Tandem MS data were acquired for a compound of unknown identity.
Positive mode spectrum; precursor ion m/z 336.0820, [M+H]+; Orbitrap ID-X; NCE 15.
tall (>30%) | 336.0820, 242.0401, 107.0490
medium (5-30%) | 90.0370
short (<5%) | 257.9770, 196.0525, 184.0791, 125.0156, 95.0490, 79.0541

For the [M+H]+ case the neutral comes to 336.0820 - 1.0073 = 335.0747 Da.
Accurate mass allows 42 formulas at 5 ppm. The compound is C17H18ClNO2S (+0.1 ppm, 9 rings plus double bonds).
So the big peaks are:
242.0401 C11H13ClNOS+, loss of C6H6O
125.0156 C7H6Cl+, loss of C10H13NO2S; chlorobenzyl
107.0490 C7H7O+, loss of C10H12ClNOS
90.0370 C3H8NS+, loss of C14H11ClO2
Structure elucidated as O=C(Cc1ccccc1Cl)N1CCSC(c2ccco2)CC1; its formula is C17H18ClNO2S.
